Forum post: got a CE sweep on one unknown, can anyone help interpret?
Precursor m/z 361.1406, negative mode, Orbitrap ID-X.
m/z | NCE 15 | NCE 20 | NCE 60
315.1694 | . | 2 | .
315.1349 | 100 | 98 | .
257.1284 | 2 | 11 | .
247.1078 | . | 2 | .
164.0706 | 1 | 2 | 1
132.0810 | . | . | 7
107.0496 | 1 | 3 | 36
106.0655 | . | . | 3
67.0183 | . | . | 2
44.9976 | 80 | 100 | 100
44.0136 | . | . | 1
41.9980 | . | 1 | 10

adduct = [M+HCOO]-
formula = C17H20N2O4
name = N-(3-{[2-(2-methylphenoxy)acetyl]amino}propyl)-2-furamide
smiles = Cc1ccccc1OCC(=O)NCCCNC(=O)c1ccco1
